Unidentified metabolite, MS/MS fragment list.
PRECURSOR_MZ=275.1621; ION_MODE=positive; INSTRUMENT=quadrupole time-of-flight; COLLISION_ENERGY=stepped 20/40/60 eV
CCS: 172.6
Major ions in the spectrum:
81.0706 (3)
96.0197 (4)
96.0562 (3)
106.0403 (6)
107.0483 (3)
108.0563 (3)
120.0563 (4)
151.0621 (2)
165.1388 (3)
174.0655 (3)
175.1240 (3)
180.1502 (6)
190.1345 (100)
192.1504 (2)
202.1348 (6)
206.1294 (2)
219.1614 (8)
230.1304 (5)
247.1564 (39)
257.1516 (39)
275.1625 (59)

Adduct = [M+H]+
Formula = C13H18N6O
Smiles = O=C(Nc1cc(CC2CCCCC2)n[nH]1)c1c[nH]nn1
